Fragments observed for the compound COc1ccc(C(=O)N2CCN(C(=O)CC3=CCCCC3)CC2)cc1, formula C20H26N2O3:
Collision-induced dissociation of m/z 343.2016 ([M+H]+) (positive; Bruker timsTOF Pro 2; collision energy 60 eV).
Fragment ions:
- 67.0553 4 "C5H7+"
- 77.0394 59 "C6H5+"
- 79.0549 6 "C6H7+"
- 92.0262 28 "C6H4O+"
- 93.0704 3 "C7H9+"
- 95.0860 14 "C7H11+"
- 107.0497 34 "C7H7O+"
- 135.0447 100 "C8H7O2+"
CCS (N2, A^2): 189.9
